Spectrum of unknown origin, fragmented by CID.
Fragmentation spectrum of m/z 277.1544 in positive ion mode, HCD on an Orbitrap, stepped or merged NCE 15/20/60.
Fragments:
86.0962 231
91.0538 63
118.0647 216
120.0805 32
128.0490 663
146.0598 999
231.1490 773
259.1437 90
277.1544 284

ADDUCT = [M+H]+
FORMULA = C15H20N2O3
SMILES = CC(C)CC(NC(=O)N1CCc2ccccc21)C(=O)O
NAME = (Indoline-1-carbonyl)-L-leucine
